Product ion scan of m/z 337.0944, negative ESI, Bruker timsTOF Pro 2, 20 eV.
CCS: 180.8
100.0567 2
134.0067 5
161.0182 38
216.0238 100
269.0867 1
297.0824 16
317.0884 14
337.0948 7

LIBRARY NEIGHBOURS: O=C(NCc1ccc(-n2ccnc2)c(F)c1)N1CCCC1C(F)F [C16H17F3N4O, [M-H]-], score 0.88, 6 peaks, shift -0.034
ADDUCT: [M-H]-
FORMULA: C15H16F2N4OS
FRAGMENTS: 297.0824 C15H13N4OS-; 216.0238 C10H6N3OS-; 161.0182 C8H5N2S-
SMILES: c1cnccc1-c1csc(CNC(=O)N2CCCC2C(F)F)n1
